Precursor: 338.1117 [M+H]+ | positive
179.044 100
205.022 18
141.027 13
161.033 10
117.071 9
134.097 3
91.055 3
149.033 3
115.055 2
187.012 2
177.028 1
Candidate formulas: C16H14F3N3O2 (+1.8 ppm), C14H11N9O2 (+2.5 ppm), C13H21ClFN3O2S (+5.1 ppm), C12H21FN3O3PS (+5.6 ppm); 71 CHNOPSFCl formulas within 10 ppm. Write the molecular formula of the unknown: C16H14F3N3O2. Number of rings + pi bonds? 10. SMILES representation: O=C(Nc1cc(C(F)(F)F)c[nH]c1=O)NC1CC1c1ccccc1. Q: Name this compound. 1-[2-oxo-5-(trifluoromethyl)-1,2-dihydropyridin-3-yl]-3-(2-phenylcyclopropyl)urea. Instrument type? Bruker timsTOF Pro 2. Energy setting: 40 eV. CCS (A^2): 168.7.
